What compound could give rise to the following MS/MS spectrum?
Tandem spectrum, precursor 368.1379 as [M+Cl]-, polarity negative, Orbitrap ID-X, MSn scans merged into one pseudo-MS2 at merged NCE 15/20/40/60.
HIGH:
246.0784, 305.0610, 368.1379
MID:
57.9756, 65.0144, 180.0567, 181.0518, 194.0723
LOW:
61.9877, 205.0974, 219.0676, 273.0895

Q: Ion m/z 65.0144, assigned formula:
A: C3HN2-
Q: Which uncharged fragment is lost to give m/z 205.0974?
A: C6H10ClNO2
Q: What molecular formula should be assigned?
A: C17H23N3O4
Q: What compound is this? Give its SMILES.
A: COC(=O)N1CCc2ccc(NC(=O)NC3CCOCC3)cc2C1
